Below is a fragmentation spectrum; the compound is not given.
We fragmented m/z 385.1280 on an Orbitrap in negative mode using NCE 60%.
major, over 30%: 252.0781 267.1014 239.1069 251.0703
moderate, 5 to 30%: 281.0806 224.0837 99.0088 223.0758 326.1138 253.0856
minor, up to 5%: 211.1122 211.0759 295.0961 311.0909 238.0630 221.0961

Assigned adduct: [M-H]-. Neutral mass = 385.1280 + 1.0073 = 386.1353 Da.
There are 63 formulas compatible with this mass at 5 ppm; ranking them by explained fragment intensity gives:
C14H19FN6O6 +0.7 ppm, 100%
C21H22O7 -3.3 ppm, 100%
C13H25F2N4O3PS -0.1 ppm, 99%
C15H23N4O6P -0.6 ppm, 98%
Tie-break: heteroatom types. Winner C21H22O7 (-3.3 ppm, RDBE 11); runner-up C14H19FN6O6 needs more element kinds.
Top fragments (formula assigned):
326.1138 C19H18O5-, loss of C2H3O2
281.0806 C17H13O4-, loss of C4H8O3
267.1014 C17H15O3-, loss of C4H6O4
252.0781 C16H12O3-, loss of C5H9O4
251.0703 C16H11O3-, loss of C5H10O4
239.1069 C16H15O2-, loss of C5H6O5
224.0837 C15H12O2-, loss of C6H9O5
223.0758 C15H11O2-, loss of C6H10O5
99.0088 C4H3O3-, loss of C17H18O4
Which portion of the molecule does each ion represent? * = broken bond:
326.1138 *C1CC2(C)C(=O)CCC2C2=C1C1(C)c3c(coc3C2=O)C(=O)OC1*
281.0806 *c1coc2c1C(*)(C)C1=C(C2=O)C2CCC(=O)C2(C)CC1O
99.0088 *C(=O)OC(*)COC
Identified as c1oc2c3c1C(=O)OC(COC)C3(C)C1=C(C2=O)C2CCC(=O)C2(C)CC1O (molecular formula C21H22O7).
Into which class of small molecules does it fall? Lipids and lipid-like molecules > Steroids and steroid derivatives > Oxasteroids and derivatives
